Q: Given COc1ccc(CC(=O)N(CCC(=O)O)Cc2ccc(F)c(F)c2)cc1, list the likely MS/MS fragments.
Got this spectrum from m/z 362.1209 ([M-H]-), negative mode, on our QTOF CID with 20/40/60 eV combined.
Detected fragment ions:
major, above 30% of base peak at m/z 214.0686 [C10H10F2NO2-], 113.0208 [C6H3F2-].
moderate, 5-30% at m/z 290.1003 [C16H14F2NO2-], 106.0431, 93.0151 [C6H2F-].
minor, below 5% at m/z 142.0476 [C7H6F2N-], 362.1214 [C19H18F2NO4-].
Collision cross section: 189.7
